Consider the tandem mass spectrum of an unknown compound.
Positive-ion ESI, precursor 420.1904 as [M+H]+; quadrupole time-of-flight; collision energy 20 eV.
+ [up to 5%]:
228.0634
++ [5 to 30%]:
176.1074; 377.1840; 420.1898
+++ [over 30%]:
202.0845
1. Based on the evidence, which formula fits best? C22H24F3N3O2
2. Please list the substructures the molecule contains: amide; urea; benzene ring; trifluoromethyl
3. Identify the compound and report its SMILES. CC(C)C(=O)Nc1cccc(CNC(=O)N2CCc3cccc(C(F)(F)F)c3C2)c1
